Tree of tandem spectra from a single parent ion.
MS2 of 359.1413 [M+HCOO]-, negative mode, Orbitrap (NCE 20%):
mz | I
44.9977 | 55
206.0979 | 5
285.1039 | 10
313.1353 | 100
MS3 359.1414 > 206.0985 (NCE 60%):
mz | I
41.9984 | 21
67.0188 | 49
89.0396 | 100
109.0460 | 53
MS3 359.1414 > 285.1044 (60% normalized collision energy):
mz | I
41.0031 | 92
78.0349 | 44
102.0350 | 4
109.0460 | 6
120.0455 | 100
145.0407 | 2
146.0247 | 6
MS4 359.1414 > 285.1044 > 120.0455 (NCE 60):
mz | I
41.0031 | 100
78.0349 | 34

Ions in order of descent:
C19H20FN2O4- -(C7H7NO3)-> C12H13FNO-
C19H20FN2O4- -(C3H6O2)-> C16H14FN2O2- -(C9H8FNO)-> C7H6NO-
formula	C18H19FN2O2
smiles	Cc1ccc(CNC(=O)C2CCOC2c2ccncc2)cc1F
